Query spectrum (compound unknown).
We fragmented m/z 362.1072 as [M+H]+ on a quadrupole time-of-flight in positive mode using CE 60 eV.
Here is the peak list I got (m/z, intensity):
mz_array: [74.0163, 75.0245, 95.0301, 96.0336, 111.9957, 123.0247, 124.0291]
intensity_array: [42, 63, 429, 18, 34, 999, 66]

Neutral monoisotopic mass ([M+H]+): 362.1072 - 1.0073 = 361.0999 Da
Considering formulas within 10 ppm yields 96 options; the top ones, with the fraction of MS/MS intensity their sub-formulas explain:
C13H14F3N5O4 +0.4 ppm, 100%
C18H17ClFN3O2 +1.6 ppm, 100%
C16H13F2N5O3 +3.5 ppm, 100%
C13H18Cl2FN7 +4.0 ppm, 100%
Explained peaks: C18H17ClFN3O2 ties C13H14F3N5O4. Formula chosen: C18H17ClFN3O2 (+1.6 ppm, RDBE 11).
Observed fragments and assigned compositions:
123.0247 C7H4FO+, loss of C11H14ClN3O
95.0301 C6H4F+, loss of C12H14ClN3O2
Parts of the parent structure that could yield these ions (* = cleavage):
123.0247 *C(=O)c1ccccc1F
95.0301 *c1ccccc1F
All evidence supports C18H17ClFN3O2 with the connectivity O=C(NC1CCN(C(=O)c2ccccc2F)CC1)c1cc(Cl)ccn1.
